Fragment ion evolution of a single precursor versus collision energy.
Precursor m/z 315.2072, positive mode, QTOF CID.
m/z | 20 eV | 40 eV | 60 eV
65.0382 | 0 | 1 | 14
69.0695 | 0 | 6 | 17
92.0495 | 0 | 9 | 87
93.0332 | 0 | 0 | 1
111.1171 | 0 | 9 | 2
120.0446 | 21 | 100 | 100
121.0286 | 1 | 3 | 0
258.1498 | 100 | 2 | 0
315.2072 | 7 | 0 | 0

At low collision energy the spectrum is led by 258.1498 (C16H20NO2+); at high energy, 120.0446 (C7H6NO+) takes over.
Ion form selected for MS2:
[M+H]+
Based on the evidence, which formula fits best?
C19H26N2O2
Proposed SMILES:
c1(NC(=O)C2CCCC(C)(C)C2)ccc(C(=O)NC2CC2)cc1
